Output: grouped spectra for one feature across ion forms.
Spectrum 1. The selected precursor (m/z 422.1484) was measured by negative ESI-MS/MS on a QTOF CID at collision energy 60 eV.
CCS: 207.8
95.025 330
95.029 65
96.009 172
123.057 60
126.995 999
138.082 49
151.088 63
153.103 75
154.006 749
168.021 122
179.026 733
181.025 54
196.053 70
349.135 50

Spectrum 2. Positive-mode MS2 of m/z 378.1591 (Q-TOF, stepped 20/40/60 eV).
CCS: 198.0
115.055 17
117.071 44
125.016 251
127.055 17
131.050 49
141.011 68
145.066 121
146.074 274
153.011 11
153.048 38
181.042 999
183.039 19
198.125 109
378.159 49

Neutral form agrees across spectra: 377.1502 from 422.1484 as [M+HCOO]-; 377.1518 from 378.1591 as [M+H]+.
Q: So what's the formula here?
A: C19H24ClN3O3
Q: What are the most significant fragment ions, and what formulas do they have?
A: from the [M+H]+ precursor, 198.125 C9H16N3O2+; 181.042 C10H10ClO+; 145.066 C10H9O+; 141.011 C7H6ClO+; 125.016 C7H6Cl+
Q: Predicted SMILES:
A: CC(C)(C)c1noc(CCC(=O)NC2CCCOc3cc(Cl)ccc32)n1
